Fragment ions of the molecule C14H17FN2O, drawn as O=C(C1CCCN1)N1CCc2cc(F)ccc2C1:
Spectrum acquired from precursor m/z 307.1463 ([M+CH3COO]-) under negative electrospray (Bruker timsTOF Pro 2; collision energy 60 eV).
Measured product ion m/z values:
-----
105.0338 = 7 <C7H5O->
107.0284 = 7
114.0349 = 12 <C8H4N->
116.0505 = 100 <C8H6N->
135.0498 = 5 <C8H6FN->
136.0543 = 30
136.0584 = 57 <C8H7FN->
158.0582 = 19
178.0655 = 21
178.0686 = 10 <C10H9FNO->
-----
Collision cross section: 174.4
